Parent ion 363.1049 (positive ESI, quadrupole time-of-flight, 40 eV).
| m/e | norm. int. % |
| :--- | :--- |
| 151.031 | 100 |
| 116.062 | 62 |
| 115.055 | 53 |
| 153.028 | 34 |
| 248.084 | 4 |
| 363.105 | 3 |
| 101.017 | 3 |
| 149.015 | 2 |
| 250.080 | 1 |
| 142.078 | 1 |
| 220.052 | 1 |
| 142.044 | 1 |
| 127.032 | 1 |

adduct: [M+H]+
formula: C17H19ClN4OS
smiles: Cc1nsc(N2CCN(C(=O)C3(c4ccc(Cl)cc4)CC3)CC2)n1
